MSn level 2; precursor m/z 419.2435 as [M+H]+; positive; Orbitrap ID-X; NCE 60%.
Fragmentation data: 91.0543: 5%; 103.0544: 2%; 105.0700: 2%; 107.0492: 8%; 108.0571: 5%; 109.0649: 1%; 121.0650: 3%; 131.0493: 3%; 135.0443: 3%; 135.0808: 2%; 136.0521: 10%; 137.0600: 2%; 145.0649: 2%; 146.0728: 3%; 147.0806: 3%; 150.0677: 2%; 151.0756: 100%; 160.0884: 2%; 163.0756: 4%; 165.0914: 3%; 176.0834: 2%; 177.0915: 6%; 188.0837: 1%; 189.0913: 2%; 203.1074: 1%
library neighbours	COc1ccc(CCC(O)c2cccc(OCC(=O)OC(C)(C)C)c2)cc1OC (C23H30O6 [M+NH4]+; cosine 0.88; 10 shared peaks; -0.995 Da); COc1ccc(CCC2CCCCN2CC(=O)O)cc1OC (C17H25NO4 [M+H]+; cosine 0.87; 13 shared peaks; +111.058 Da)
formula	C24H34O6
class	Dibenzylbutane lignans
np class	Shikimates and Phenylpropanoids > Lignans > Dibenzylbutane lignans
name	Phyllanthin
smiles	COCC(Cc1ccc(OC)c(OC)c1)C(COC)Cc1ccc(OC)c(OC)c1
reported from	Phyllanthus niruri, Phyllanthus amarus, Phyllanthus urinaria, Phyllanthus debilis
